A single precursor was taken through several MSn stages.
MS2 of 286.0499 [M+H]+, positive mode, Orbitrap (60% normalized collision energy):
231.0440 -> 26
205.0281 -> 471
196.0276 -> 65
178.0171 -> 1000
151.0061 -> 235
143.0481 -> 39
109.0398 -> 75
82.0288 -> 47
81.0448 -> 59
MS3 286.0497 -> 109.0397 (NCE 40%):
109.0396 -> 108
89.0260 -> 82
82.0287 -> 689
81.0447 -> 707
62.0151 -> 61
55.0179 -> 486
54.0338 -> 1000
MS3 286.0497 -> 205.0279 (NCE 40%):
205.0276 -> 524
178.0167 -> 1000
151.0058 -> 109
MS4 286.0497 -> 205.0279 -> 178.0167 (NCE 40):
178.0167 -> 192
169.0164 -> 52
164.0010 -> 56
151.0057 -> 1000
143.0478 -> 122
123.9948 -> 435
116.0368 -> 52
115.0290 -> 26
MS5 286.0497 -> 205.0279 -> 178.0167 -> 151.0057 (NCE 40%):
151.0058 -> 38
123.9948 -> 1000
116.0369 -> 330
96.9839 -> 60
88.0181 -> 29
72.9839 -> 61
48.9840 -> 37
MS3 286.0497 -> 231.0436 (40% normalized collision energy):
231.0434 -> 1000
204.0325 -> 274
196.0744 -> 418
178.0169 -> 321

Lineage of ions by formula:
C13H9ClN5O+ -(C4H3NO)-> C9H6ClN4+ -(CHN)-> C8H5ClN3+ -(CHN)-> C7H4ClN2+
C13H9ClN5O+ -(C2HNO)-> C11H8ClN4+
FORMULA	C13H8ClN5O
CLASS	Organoheterocyclic compounds > Diazanaphthalenes > Benzodiazines
SMILES	Nc1nc2ccc(Cl)cc2c2nc(-c3ccco3)nn12
